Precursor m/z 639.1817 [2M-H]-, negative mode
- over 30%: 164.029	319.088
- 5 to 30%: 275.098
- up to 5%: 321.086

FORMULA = C14H16N4O3S
FRAGMENTS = 275.098 C13H15N4OS-; 164.029 C7H6N3S-
NAME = 1-[2-(1-methyl-1H-pyrazol-4-yl)-1,3-thiazole-5-carbonyl]piperidine-3-carboxylic acid
SMILES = Cn1cc(-c2ncc(C(=O)N3CCCC(C(=O)O)C3)s2)cn1
INSTRUMENT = Bruker timsTOF Pro 2
COLLISION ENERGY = stepped 20/40/60 eV
CCS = 236.6
